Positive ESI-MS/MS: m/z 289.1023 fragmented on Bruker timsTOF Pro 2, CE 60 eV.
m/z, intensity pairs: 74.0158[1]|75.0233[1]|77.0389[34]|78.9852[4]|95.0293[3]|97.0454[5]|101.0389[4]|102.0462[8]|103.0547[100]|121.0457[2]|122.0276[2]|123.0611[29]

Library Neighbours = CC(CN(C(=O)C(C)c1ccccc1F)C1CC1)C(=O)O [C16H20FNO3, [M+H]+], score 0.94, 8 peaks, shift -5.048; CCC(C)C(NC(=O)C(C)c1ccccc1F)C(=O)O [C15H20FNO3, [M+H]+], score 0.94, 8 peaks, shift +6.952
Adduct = [M+H]+
Neutral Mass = 288.0944
Formula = C12H17FN2O3S
Fragments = 123.0611 C8H8F+, 103.0547 C8H7+, 102.0462 C8H6+, 101.0389 C8H5+, 97.0454 C6H6F+, 78.9852 CH3O2S+, 77.0389 C6H5+
Diagnostic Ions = 77.0389 = phenyl
Smiles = CC(NS(C)(=O)=O)C(=O)NCCc1ccc(F)cc1
